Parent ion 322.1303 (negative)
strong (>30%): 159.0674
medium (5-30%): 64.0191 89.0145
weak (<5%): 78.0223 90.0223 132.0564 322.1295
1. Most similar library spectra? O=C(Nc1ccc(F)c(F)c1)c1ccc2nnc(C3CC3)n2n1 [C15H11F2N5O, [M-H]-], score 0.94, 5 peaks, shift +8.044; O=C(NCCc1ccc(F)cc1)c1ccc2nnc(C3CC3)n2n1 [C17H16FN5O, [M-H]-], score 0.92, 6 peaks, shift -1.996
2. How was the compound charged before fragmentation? [M-H]-
3. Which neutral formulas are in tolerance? C9H18F5N5O2 (-1.5 ppm), C17H17N5O2 (-2.0 ppm), C14H23F2NO3S (+2.8 ppm); 17 CHNOPSFCl formulas within 5 ppm
4. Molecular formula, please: C17H17N5O2
5. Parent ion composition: C17H16N5O2-
6. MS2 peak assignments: 159.0674 C8H7N4-
7. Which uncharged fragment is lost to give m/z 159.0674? C9H9NO2
8. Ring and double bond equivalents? 12
9. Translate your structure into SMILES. n12nc(C(=O)Nc3ccc(OC)cc3C)ccc1nnc2C1CC1
10. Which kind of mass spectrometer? Orbitrap ID-X, MSn scans merged into one pseudo-MS2
11. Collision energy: NCE 20/30/40/60 merged
